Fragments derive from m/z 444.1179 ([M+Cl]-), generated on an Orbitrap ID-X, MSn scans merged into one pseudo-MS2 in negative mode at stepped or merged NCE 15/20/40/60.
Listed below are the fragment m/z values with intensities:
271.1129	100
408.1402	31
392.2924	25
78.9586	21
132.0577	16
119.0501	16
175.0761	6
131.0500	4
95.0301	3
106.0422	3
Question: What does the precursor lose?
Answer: ClH (hydrogen chloride) to 408.1402
Question: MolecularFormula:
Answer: C24H21F2NO3
Question: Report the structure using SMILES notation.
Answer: O=C1C(CCC(O)c2ccc(F)cc2)C(c2ccc(O)cc2)N1c1ccc(F)cc1
Question: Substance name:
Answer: Ezetimibe
